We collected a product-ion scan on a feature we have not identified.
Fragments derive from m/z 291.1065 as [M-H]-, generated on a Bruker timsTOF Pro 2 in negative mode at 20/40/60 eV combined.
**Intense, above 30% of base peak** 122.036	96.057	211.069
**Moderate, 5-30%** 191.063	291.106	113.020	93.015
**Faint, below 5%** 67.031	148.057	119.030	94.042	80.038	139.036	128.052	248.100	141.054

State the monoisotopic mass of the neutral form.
292.1136
Identify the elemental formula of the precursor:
C14H13F2N4O-
Major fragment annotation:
211.069 C10H9F2N2O-; 122.036 C5H4N3O-; 96.057 C4H6N3-
Assign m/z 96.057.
C4H6N3-
Loss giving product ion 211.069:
C4H4N2
Identify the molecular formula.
C14H14F2N4O
Index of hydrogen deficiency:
9
Substructure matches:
urea, benzene ring, pyrazole, aryl fluoride
Report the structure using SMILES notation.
O=C(NCc1cc[nH]n1)N1CCc2c(F)ccc(F)c2C1
